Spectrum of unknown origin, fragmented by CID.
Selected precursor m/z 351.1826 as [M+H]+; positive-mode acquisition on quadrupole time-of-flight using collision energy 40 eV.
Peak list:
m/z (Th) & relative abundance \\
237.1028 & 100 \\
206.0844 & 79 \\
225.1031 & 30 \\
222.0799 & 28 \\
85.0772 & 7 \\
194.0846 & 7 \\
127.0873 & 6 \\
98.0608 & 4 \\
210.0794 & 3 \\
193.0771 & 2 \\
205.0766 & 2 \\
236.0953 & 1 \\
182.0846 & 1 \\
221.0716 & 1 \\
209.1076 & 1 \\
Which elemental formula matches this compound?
C20H22N4O2
Suggested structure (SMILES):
COc1ccc(-n2c(CN3CCNC(=O)CC3)nc3ccccc32)cc1
Chemical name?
1-{[1-(4-methoxyphenyl)-1H-1,3-benzodiazol-2-yl]methyl}-1,4-diazepan-5-one
